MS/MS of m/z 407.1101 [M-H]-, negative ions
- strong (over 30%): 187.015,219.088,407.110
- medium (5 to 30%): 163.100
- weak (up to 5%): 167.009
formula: C17H18F2N6O2S
fragments: 219.088 C10H11N4O2-, 187.015 C7H5F2N2S-
smiles: Cc1cc(N2CCC(NC(=O)c3cc4c(C(F)F)nn(C)c4s3)C2=O)n(C)n1
instrument: Bruker timsTOF Pro 2
collision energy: 20 eV
ccs: 210.3
